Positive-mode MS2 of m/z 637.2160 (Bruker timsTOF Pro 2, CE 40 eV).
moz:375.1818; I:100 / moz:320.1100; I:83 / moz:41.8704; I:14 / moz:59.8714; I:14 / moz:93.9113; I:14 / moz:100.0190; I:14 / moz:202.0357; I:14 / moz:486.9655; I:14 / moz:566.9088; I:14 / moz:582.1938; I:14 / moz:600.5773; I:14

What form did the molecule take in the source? [2M+H]+. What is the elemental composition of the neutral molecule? C16H18N2O3S. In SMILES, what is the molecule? COC(=O)C(C)N(C)C(=O)c1cccc(-c2csc(C)n2)c1.
